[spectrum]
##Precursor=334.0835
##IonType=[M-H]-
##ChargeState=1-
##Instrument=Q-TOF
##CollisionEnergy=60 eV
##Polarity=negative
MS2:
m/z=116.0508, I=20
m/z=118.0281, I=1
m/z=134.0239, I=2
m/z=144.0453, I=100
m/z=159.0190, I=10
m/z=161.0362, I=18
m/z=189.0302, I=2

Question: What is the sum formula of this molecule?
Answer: C18H13N3O4
Question: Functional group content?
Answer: amide, lactam, benzene ring, pyridine
Question: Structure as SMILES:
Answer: O=C1COc2ccc(NC(=O)c3cc4ccccc4c(=O)[nH]3)cc2N1
Question: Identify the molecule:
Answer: 1-oxo-N-(3-oxo-3,4-dihydro-2H-1,4-benzoxazin-6-yl)-1,2-dihydroisoquinoline-3-carboxamide
